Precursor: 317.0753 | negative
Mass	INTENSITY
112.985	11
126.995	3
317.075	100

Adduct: [M-H]-
Neutral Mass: 318.0827
Formula: C19H14N2OS
Smiles: O=c1[nH]c(Cc2ccccc2)nc2scc(-c3ccccc3)c12
Instrument: Orbitrap ID-X
Collision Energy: NCE 20
